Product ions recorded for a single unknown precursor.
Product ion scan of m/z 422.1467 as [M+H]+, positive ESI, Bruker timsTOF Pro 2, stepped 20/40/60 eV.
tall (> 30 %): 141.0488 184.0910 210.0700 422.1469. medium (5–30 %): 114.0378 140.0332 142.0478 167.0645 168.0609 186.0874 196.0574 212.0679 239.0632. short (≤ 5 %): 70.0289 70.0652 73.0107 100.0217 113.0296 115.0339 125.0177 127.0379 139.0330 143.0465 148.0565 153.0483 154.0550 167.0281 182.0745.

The [M+H]+ assignment implies a neutral mass of 422.1467 - 1.0073 = 421.1394 Da.
Of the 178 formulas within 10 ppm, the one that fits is C19H21F2N5O2S (+2.4 ppm, RDBE 11).
What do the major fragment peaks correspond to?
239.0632 C11H9F2N2O2+, loss of C8H13N3S
210.0700 C9H12N3OS+, loss of C10H10F2N2O
196.0574 C10H8F2NO+, loss of C9H14N4OS
142.0478 C7H6F2N+, loss of C12H16N4O2S
139.0330 C6H7N2S+, loss of C13H15F2N3O2
Fragment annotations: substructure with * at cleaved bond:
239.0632 *C(=O)NC1CCN(c2c(F)cccc2F)C1=O
210.0700 *C(=O)N1CCN(c2nc(C)cs2)CC1
196.0574 *C1CCN(c2c(F)cccc2F)C1=O
142.0478 *CN(*)c1c(F)cccc1F
So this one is N-[1-(2,6-difluorophenyl)-2-oxopyrrolidin-3-yl]-4-(4-methyl-1,3-thiazol-2-yl)piperazine-1-carboxamide, C19H21F2N5O2S, with SMILES Cc1csc(N2CCN(C(=O)NC3CCN(c4c(F)cccc4F)C3=O)CC2)n1.
